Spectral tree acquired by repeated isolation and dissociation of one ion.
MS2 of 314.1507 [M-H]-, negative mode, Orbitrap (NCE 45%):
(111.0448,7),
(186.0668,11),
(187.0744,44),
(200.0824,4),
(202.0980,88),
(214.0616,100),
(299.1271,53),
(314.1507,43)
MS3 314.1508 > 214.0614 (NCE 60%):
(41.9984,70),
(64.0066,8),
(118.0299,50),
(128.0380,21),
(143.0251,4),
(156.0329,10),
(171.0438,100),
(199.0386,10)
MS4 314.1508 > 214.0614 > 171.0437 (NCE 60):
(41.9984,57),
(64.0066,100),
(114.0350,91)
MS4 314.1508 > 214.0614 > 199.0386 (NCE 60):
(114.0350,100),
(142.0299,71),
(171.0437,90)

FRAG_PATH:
C17H20N3O3- -(C6H12O)-> C11H8N3O2- -(C2H3O)-> C9H5N3O-
C17H20N3O3- -(C6H12O)-> C11H8N3O2- -(CH3)-> C10H5N3O2-
Question: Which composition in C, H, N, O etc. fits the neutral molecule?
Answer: C17H21N3O3
Question: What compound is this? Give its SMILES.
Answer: COc1cccc(-c2cc(NC(=O)C3CCOCC3)n(C)n2)c1
